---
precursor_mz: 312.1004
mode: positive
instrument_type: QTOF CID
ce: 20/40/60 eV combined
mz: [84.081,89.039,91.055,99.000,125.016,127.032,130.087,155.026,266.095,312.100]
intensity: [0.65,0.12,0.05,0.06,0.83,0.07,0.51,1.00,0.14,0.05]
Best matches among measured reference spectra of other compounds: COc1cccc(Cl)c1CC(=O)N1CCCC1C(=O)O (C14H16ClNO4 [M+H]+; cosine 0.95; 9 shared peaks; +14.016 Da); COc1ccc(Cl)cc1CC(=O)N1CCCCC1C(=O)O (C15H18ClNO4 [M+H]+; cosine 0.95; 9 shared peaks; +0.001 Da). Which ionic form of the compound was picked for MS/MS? [M+H]+. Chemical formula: C15H18ClNO4. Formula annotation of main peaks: 266.095 C14H17ClNO2+; 155.026 C8H8ClO+; 130.087 C6H12NO2+; 125.016 C7H6Cl+; 84.081 C5H10N+. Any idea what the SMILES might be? COc1ccc(Cl)cc1CC(=O)NC1(C(=O)O)CCCC1.
